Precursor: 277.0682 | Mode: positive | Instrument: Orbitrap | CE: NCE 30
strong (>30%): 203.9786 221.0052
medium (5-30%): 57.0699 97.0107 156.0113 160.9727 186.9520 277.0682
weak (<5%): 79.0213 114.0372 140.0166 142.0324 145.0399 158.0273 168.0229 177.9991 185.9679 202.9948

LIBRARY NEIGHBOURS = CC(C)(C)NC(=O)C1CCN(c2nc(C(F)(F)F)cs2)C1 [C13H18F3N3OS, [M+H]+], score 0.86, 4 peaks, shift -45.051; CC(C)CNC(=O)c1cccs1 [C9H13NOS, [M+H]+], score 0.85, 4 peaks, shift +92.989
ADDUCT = [M+H]+
CANDIDATE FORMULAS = C9H16Cl2F2N2O (+0.5 ppm), C8H17ClO8 (-1.0 ppm), C10H16N2O3S2 (+2.5 ppm), C9H18ClFO4S (+3.9 ppm); 24 CHNOPSFCl formulas within 5 ppm
FORMULA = C10H16N2O3S2
DIAGNOSTIC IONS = 57.0699 = butyl cation
SMILES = CCC(C)NC(=O)c1cc(S(N)(=O)=O)c(C)s1
